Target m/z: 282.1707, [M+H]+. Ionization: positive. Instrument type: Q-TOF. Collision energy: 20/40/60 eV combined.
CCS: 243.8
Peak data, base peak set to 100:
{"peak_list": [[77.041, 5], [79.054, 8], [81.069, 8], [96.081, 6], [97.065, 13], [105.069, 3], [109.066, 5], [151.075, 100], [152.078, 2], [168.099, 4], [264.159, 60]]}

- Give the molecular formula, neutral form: C15H23NO4
- Candidate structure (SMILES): Cc1oc(C(C)C)cc1C(=O)NCC1(O)CCOCC1
